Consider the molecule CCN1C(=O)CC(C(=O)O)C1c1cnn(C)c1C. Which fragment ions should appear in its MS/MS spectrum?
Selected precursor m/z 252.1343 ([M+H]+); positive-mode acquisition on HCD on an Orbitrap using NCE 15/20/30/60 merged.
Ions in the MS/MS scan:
strong (>30%): 84.081 [C5H10N+] 135.092 [C8H11N2+] 208.144 [C11H18N3O+] 234.124 [C12H16N3O2+] 252.134 [C12H18N3O3+]
medium (5-30%): 56.049 [C3H6N+] 163.087 [C9H11N2O+] 206.129 [C11H16N3O+]
